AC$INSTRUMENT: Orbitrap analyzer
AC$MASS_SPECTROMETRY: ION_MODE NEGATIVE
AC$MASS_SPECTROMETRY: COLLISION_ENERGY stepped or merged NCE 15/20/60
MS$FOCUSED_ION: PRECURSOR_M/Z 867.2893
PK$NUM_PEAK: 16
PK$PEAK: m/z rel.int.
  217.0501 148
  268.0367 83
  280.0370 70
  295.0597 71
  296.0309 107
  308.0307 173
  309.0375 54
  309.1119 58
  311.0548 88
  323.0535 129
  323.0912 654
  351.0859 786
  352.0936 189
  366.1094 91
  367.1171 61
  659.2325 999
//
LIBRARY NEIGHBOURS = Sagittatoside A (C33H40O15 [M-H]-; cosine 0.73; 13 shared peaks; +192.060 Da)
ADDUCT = [M+HCOO]-
FORMULA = C39H50O19
PRECURSOR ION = C40H51O21-
CLASS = Flavonoid glycosides
GROUPS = phenol; alcohol; methoxy; glycoside; benzene ring; prenyl
NAME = Epimedin C
SMILES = COc1ccc(-c2oc3c(CC=C(C)C)c(OC4OC(CO)C(O)C(O)C4O)cc(O)c3c(=O)c2OC2OC(C)C(O)C(O)C2OC2OC(C)C(O)C(O)C2O)cc1
REPORTED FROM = Epimedium diphyllum, Epimedium brevicornu, Epimedium wushanense, Epimedium sempervirens, among others
